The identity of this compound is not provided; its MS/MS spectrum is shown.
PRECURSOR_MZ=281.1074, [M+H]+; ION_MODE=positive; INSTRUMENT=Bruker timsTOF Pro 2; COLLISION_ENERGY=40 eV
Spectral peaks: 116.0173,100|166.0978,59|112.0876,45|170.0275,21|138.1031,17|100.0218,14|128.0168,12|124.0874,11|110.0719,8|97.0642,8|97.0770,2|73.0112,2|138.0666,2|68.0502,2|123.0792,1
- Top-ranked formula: C12H16N4O2S
- SMILES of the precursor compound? Cc1csc(=O)n1CCC(=O)N(C)c1ccn(C)n1
